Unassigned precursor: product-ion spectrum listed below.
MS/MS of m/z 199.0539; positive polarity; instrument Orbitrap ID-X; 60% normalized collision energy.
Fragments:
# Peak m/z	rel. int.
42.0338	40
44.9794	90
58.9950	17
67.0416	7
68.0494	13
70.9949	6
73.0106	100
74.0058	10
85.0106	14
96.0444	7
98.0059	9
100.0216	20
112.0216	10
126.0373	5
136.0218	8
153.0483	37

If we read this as [M+H]+, the neutral should be 199.0539 - 1.0073 = 198.0466 Da.
7 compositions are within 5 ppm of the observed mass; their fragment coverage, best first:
C8H10N2O2S +1.6 ppm, 100%
C5H11FN2O3S -4.1 ppm, 81%
C6H4F2N6 +0.4 ppm, 12%
C8H7F5 -0.8 ppm, 0%
C16H6 -1.6 ppm, 0%
The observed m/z 153.0483 matches C7H9N2S+, which is contained in C8H10N2O2S and absent from C5H11FN2O3S.
Preferred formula C8H10N2O2S -- +1.6 ppm, RDBE 5, strongest fragment support.
Fragment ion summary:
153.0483 C7H9N2S+, loss of formic acid (or H2O + CO) (CH2O2)
136.0218 C7H6NS+, loss of CH5NO2
100.0216 C4H6NS+, loss of C4H5NO2
98.0059 C4H4NS+, loss of C4H7NO2
42.0338 C2H4N+, loss of C6H7NO2S
Structure: Cc1nsc(NC2CC2)c1C(=O)O (C8H10N2O2S).
